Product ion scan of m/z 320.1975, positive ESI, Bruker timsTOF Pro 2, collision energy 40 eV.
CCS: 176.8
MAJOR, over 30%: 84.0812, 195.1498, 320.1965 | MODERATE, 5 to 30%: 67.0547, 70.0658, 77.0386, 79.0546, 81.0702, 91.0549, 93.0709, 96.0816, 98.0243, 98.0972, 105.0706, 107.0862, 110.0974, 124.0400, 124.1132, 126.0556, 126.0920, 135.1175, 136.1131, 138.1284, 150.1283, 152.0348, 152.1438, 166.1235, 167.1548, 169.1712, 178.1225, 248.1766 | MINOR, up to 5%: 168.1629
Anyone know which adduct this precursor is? [M+H]+. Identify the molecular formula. C17H25N3O3. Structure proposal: O=C(c1noc2c1COCC2)N1CCCC(C2CCCCN2)C1. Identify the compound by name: 1'-{4H,6H,7H-pyrano[3,4-d][1,2]oxazole-3-carbonyl}-2,3'-bipiperidine.
